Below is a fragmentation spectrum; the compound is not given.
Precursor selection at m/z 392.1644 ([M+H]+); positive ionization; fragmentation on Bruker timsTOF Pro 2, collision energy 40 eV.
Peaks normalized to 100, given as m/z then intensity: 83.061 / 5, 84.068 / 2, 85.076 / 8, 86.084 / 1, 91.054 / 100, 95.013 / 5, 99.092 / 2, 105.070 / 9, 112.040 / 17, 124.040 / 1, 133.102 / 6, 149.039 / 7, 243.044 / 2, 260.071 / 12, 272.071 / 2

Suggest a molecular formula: C19H25N3O4S. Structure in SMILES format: CC(C)(CN1CCN(S(=O)(=O)c2ccc(C(N)=O)o2)CC1)c1ccccc1. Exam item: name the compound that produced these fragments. 5-{[4-(2-methyl-2-phenylpropyl)piperazin-1-yl]sulfonyl}furan-2-carboxamide.
